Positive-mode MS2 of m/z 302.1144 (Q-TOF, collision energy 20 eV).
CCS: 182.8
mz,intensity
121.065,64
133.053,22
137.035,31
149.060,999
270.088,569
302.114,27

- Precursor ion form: [M+H]+
- Neutral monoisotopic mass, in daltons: 301.1063
- Best-matching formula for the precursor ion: C15H16N3O4+
- Fragmentation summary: 270.088 C14H12N3O3+; 149.060 C9H9O2+; 137.035 C6H5N2O2+; 121.065 C8H9O+
- Identify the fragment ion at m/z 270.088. C14H12N3O3+
- What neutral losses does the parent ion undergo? CH4O (methanol) to 270.088
- Anyone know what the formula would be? C15H15N3O4
- Degree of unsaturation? 10
- Notes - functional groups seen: ester, amide, methoxy, benzene ring
- Structure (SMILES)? COC(=O)c1ccc(CNC(=O)c2ccc(=O)n(C)n2)cc1
